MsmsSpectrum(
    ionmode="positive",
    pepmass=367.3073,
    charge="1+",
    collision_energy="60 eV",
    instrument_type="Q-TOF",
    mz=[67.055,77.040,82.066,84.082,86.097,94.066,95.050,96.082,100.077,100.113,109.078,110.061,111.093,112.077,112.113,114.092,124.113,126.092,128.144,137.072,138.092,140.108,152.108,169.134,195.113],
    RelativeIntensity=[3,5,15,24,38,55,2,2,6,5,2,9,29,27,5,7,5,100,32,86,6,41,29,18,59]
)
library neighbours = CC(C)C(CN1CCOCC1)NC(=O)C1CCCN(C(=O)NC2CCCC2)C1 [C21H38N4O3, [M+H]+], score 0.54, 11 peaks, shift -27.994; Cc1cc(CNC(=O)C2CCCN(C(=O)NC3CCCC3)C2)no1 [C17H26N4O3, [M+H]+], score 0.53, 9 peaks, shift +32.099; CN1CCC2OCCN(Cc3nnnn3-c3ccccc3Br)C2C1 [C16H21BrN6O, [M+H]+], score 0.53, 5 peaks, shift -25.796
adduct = [M+H]+
formula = C20H38N4O2
precursor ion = C20H39N4O2+
fragments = 195.113 C10H15N2O2+; 152.108 C9H14NO+; 140.108 C8H14NO+; 137.072 C7H9N2O+; 128.144 C8H18N+; 126.092 C7H12NO+; 94.066 C6H8N+; 86.097 C5H12N+
diagnostic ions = 84.082 = tetrahydropyridinium (piperidine type)
name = N1-cyclopentyl-N3-[(2S)-1-[ethyl(propyl)amino]propan-2-yl]piperidine-1,3-dicarboxamide
smiles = CCCN(CC)CC(C)NC(=O)C1CCCN(C(=O)NC2CCCC2)C1
